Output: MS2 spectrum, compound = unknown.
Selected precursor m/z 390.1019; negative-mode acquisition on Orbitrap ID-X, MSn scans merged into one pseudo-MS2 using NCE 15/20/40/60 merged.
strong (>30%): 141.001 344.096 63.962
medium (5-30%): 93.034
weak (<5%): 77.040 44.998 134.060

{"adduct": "[M+HCOO]-", "fragments": "344.096 C18H18NO4S-, 141.001 C6H5O2S-, 63.962 O2S-", "formula": "C18H19NO4S", "rdbe": "10", "smiles": "N(C(=O)CCCS(=O)(=O)c1ccccc1)c1cccc(C(C)=O)c1", "name": "N-(3-acetylphenyl)-4-(benzenesulfonyl)butanamide"}
